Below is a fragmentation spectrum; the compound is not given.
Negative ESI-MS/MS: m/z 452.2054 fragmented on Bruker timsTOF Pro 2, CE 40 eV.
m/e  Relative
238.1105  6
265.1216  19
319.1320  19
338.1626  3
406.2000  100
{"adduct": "[M+HCOO]-", "neutral_losses": "CH2O2 (formic acid from the adduct) to 406.2000", "formula": "C21H25N7O2", "smiles": "O=C(CCN1CCOCC1)Nc1cccc(CNc2cncc(-n3cccn3)n2)c1"}
